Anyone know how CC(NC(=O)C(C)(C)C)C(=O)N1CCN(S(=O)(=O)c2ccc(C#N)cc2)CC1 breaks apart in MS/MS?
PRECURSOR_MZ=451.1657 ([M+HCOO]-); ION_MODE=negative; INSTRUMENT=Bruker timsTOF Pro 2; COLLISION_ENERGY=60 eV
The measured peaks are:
high (over 30%): 197.1288 [C10H17N2O2-] / 154.0870 [C8H12NO2-] / 117.0459
mid (5 to 30%): 186.1031 / 181.0065 [C7H5N2O2S-] / 165.9967 [C7H4NO2S-] / 126.0912 [C7H12NO-] / 118.0297 / 100.0772 [C5H10NO-]
low (up to 5%): 250.0650 [C11H12N3O2S-]
CCS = 197.8
